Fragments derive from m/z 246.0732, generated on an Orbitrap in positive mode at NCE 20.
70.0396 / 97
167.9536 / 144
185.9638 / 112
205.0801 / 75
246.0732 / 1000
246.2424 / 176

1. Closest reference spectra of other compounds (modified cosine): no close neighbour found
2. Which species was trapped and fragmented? [M+Na]+
3. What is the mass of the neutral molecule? 223.0845
4. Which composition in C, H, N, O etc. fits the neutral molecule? C11H13NO4
